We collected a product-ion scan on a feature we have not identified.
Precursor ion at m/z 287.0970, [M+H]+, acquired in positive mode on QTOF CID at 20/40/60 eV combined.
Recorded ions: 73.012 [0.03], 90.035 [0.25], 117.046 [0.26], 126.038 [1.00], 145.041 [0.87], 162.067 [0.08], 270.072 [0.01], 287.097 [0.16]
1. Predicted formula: C14H14N4OS
2. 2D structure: c1n[nH]c2c(C(=O)NC(C)c3nc(C)cs3)cccc12
